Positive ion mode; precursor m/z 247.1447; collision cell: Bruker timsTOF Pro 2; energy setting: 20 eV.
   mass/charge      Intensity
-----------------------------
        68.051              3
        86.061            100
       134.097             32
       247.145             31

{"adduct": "[M+H]+", "candidate_formulas": "C11H19FN2O3 (-2.2 ppm), C14H18N2O2 (+2.4 ppm), C12H23O3P (-4.3 ppm); 8 CHNOPSFCl formulas within 10 ppm", "formula": "C14H18N2O2", "rdbe": "7", "smiles": "CC1CN(C(=O)C2CC(O)CN2)c2ccccc21"}
